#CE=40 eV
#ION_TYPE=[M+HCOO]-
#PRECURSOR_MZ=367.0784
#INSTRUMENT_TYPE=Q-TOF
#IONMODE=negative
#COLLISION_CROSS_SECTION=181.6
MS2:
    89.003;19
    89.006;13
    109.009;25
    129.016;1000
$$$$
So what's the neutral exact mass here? 322.0799
Precursor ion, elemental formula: C13H17F2N2O6S-
What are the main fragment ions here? 129.016 C6H3F2O-
Calculated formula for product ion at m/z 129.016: C6H3F2O-
State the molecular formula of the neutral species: C12H16F2N2O4S
Does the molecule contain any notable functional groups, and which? sulfone, urea, benzene ring, aryl fluoride
Structure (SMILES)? CS(=O)(=O)CCNC(=O)NCCOc1ccc(F)cc1F
